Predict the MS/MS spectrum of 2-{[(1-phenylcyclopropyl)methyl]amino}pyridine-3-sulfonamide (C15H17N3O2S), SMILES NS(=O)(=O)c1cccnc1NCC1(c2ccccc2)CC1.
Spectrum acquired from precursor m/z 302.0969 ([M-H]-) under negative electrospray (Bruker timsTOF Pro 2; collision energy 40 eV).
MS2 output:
302.0941 , 100 <C15H16N3O2S-> | 172.0180 , 93 <C5H6N3O2S-> | 144.0452 , 69 | 157.0079 , 59 <C5H5N2O2S-> | 93.0456 , 40 <C5H5N2-> | 77.9644 , 33 <NO2S-> | 107.0485 , 23 | 124.9942 , 17 <C5H3NOS-> | 79.9802 , 14 <H2NO2S-> | 117.0728 , 12 | 78.9724 , 8 <HNO2S-> | 118.0419 , 7 | 173.0169 , 7 | 184.0209 , 7 | 144.0788 , 7
Collision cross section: 170.9
